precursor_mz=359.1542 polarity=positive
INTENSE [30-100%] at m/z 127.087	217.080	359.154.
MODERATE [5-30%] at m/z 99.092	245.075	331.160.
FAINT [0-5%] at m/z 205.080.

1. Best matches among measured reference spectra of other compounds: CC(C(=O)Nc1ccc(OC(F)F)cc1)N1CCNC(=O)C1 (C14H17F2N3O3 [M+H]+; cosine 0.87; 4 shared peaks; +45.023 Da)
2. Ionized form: [M+H]+
3. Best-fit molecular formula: C18H22N4O2S
4. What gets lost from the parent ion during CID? CO (carbon monoxide) to 331.160
5. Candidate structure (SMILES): Cc1cccc(Cc2cnc(NC(=O)CN3CCN(C)C(=O)C3)s2)c1
6. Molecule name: 2-(4-methyl-3-oxopiperazin-1-yl)-N-{5-[(3-methylphenyl)methyl]-1,3-thiazol-2-yl}acetamide
7. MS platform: Bruker timsTOF Pro 2
8. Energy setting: 20 eV
9. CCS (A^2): 195.3
